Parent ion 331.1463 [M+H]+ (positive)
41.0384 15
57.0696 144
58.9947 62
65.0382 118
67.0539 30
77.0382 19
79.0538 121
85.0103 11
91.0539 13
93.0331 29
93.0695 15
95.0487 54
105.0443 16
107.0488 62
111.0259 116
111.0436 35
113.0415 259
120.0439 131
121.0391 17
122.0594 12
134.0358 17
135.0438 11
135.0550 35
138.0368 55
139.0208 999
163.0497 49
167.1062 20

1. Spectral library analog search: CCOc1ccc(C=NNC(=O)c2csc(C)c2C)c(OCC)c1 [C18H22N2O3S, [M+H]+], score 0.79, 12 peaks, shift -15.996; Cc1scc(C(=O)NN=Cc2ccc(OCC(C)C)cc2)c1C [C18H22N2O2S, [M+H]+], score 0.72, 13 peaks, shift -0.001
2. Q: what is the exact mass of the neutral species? 330.1402
3. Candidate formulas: C15H20F2N2O4 (-0.3 ppm), C17H24ClFO3 (-2.4 ppm), C9H21F2N6O3P (+2.9 ppm), C18H19FN2O3 (+3.2 ppm), C18H22N2O2S (-3.6 ppm); 28 CHNOPSFCl formulas within 5 ppm
4. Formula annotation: C18H22N2O2S
5. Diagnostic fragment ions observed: 57.0696 = butyl cation
6. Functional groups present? amide; benzene ring; thiophene
7. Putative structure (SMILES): CCCCOc1cccc(C=NNC(=O)c2csc(C)c2C)c1
8. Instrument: Orbitrap ID-X
9. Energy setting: NCE 60%
